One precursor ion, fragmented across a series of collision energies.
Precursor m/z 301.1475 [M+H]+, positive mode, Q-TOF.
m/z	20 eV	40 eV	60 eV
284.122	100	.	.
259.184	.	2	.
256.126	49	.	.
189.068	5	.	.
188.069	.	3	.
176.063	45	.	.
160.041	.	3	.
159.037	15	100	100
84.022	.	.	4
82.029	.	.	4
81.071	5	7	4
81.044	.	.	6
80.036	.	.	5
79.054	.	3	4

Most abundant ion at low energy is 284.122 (C13H16F2N3O2+); at high energy it is 159.037 (C6H5F2N2O+).
Question: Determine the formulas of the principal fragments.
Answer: 284.122 C13H16F2N3O2+; 256.126 C12H16F2N3O+; 176.063 C6H8F2N3O+; 159.037 C6H5F2N2O+
Question: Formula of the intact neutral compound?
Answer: C13H18F2N4O2
Question: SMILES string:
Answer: Cn1nc(C(=O)NCC2(C(N)=O)CCCC2)cc1C(F)F
